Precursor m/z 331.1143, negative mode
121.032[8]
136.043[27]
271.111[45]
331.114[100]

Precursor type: [M-H]-. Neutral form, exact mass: 332.1228. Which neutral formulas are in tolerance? C16H25ClO3S (+0.9 ppm), C13H20N2O8 (-1.2 ppm), C14H21FN2O4S (+2.9 ppm), C14H24N2O3S2 (-3.8 ppm), C25H16O (+4.4 ppm); 37 CHNOPSFCl formulas within 5 ppm. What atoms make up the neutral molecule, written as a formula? C14H24N2O3S2. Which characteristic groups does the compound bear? tertiary amine, sulfonamide, thioether, furan. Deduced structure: CC(C)CS(=O)(=O)NCC(c1ccoc1)N1CCSCC1. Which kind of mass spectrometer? Orbitrap ID-X. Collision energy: 20% (normalized).
